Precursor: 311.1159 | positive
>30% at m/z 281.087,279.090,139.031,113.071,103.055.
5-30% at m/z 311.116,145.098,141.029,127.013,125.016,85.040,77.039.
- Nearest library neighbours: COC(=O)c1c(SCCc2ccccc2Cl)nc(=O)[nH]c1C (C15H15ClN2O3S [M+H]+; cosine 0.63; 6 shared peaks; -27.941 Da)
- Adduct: [M+H]+
- Formula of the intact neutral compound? C15H19ClN2O3
- Give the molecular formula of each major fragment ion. 279.090 C14H16ClN2O2+, 139.031 C8H8Cl+, 103.055 C8H7+
- Are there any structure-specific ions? 125.016 = chlorobenzyl; 77.039 = phenyl
- Compound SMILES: COC(=O)N1CCC(NC(=O)CCc2cccc(Cl)c2)C1
- What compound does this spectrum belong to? methyl 3-[3-(3-chlorophenyl)propanamido]pyrrolidine-1-carboxylate
- Instrument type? Bruker timsTOF Pro 2
- CE: stepped 20/40/60 eV
- Collision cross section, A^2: 163.8
